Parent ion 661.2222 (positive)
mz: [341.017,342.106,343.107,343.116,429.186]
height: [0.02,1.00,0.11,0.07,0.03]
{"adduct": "[2M+Na]+", "formula": "C15H17N3O5", "instrument": "Bruker timsTOF Pro 2", "collision_energy": "40 eV", "ccs": "238.6"}
